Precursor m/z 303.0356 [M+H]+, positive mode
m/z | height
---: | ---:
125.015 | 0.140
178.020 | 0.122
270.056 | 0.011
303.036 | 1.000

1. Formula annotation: C15H11ClN2OS
2. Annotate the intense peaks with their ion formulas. 178.020 C8H6N2OS+, 125.015 C7H6Cl+
3. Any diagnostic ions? 125.015 = chlorobenzyl
4. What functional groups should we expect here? thioether, benzene ring, furan, aryl chloride
5. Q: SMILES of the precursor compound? Clc1cccc(CSc2ccc(-c3ccco3)nn2)c1
6. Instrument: Orbitrap ID-X
7. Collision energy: NCE 20%
